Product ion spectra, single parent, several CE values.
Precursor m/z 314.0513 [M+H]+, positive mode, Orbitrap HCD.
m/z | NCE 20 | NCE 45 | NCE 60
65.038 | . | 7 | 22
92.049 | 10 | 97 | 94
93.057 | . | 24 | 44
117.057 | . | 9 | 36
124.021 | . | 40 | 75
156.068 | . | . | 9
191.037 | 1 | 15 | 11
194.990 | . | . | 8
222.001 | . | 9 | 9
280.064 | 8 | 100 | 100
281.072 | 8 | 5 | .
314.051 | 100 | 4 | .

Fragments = 191.037 C10H8ClN2+, 124.021 C6H6NS+, 93.057 C6H7N+, 92.049 C6H6N+
Formula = C16H12ClN3S
Smiles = n1nc(SCc2cccnc2)ccc1-c1ccc(Cl)cc1
